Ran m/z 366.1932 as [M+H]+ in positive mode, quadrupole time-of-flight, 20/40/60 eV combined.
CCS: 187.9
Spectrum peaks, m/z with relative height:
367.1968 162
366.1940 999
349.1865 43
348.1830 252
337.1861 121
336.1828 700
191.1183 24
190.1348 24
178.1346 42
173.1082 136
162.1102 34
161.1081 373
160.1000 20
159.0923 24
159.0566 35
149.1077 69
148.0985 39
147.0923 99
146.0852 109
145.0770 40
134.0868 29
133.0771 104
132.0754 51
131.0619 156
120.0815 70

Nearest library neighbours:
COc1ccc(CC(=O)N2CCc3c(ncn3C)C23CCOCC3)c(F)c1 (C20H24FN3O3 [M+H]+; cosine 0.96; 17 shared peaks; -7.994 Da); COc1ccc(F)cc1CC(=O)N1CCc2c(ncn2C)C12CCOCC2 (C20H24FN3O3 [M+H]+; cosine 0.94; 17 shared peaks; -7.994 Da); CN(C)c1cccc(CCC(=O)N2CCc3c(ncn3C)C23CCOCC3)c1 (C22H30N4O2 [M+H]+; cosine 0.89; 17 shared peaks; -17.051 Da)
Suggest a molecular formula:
C20H23N5O2
Please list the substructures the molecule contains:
amide, benzene ring, imidazole, pyrazole
Best-matching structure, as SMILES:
Cn1cnc2c1CCN(C(=O)Cc1ccc3cn[nH]c3c1)C21CCOCC1
